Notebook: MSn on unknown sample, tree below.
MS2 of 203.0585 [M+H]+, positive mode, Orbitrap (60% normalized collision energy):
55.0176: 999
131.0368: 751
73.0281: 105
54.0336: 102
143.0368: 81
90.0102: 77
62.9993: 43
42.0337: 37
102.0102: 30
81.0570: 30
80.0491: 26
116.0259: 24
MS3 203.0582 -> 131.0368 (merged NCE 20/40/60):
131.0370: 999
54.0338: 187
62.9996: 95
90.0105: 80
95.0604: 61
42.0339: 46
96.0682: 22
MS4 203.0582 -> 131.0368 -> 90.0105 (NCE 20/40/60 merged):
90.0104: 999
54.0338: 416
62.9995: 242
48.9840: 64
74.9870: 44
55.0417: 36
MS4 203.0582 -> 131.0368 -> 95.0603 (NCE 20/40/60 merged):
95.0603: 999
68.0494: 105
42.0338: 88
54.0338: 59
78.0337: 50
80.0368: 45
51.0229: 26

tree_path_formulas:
C8H12ClN2O2+ -(C3H4O2)-> C5H8ClN2+ -(C2H3N)-> C3H5ClN+
C8H12ClN2O2+ -(C3H4O2)-> C5H8ClN2+ -(ClH)-> C5H7N2+
1. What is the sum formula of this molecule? C8H11ClN2O2
2. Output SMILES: Cc1nn(CCC(=O)O)c(C)c1Cl
